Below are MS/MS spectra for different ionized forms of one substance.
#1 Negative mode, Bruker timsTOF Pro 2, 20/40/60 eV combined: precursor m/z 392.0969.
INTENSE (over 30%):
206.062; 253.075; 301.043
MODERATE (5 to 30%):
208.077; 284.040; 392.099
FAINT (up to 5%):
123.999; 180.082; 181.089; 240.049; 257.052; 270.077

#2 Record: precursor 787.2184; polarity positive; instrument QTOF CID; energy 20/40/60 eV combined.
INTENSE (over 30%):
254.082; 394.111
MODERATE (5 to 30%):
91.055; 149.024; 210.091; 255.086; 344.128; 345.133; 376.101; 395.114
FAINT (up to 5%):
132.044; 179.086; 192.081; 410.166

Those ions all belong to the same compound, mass 393.1042 from 392.0969 as [M-H]-; 393.1056 from 787.2184 as [2M+H]+.
Formula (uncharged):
C22H19NO4S
Fragment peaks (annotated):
from the [2M+H]+ precursor, 394.111 C22H20NO4S+, 376.101 C22H18NO3S+, 254.082 C15H12NO3+, 149.024 C8H5O3+, 91.055 C7H7+
Canonical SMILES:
c1ccccc1CS(=O)Cc1cccc(NC(=O)c2cccc(C(=O)O)c2)c1
